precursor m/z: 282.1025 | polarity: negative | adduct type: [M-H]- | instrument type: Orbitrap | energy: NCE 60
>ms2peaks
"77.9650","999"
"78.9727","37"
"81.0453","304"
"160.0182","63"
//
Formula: C11H17N5O2S
Fragments: 160.0182 C4H6N3O2S-, 81.0453 C4H5N2-, 78.9727 HNO2S-, 77.9650 NO2S-
Groups: sulfonamide; pyrazole
Smiles: Cc1c(C(C)NS(=O)(=O)c2cnn(C)c2)cnn1C
Name: N-[1-(1,5-dimethyl-1H-pyrazol-4-yl)ethyl]-1-methyl-1H-pyrazole-4-sulfonamide
